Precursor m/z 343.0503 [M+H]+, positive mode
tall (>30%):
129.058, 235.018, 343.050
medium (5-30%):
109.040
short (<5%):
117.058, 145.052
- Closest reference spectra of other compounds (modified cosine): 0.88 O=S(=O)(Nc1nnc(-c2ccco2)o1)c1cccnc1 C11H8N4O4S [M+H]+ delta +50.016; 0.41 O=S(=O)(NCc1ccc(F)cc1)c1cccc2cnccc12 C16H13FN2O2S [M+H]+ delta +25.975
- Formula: C15H10N4O4S
- Any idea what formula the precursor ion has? C15H11N4O4S+
- Assign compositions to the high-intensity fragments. 129.058 C9H7N+; 109.040 C5H5N2O+
- 2D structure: O=S(=O)(Nc1nnc(-c2ccco2)o1)c1cccc2ncccc12
- Name: N-[5-(furan-2-yl)-1,3,4-oxadiazol-2-yl]quinoline-5-sulfonamide
- Which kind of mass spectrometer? Bruker timsTOF Pro 2
- Collision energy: 20/40/60 eV combined
- CCS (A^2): 180.2
